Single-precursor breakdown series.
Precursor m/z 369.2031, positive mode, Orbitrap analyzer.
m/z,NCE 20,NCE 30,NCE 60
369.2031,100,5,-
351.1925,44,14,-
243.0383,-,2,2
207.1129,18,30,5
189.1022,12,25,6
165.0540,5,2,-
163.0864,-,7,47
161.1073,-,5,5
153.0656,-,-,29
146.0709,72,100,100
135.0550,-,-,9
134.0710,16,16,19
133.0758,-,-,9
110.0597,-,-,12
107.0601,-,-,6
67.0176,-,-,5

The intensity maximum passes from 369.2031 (C19H25N6O2+) at low energy to 146.0709 (C8H8N3+) at high energy.
Q: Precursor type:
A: [M+H]+
Q: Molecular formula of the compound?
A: C19H24N6O2
Q: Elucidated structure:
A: CCn1nc2c(c1C(=O)NCc1nnc3ccc(C)cn13)CC(C)OC2C
